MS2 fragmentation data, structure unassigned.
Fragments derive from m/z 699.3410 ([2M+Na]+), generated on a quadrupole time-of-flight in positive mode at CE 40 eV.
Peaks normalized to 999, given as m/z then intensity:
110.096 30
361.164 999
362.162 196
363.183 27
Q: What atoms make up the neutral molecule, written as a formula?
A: C19H22N4O2
Q: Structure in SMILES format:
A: Cc1nn(C)cc1C1OCCC1NCc1ncc(-c2ccccc2)o1
